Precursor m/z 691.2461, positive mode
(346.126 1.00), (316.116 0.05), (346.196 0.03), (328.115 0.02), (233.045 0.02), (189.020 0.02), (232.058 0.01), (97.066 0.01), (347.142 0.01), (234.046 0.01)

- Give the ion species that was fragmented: [2M+H]+
- Formula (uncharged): C16H18F3NO4
- Assign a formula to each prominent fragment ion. 346.126 C16H19F3NO4+; 316.116 C15H17F3NO3+
- Elucidated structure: O=C(c1ccccc1OC(F)(F)F)N1CCOC2(CCOCC2)C1
- Instrument: Bruker timsTOF Pro 2
- CE: 40 eV
- CCS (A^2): 240.2
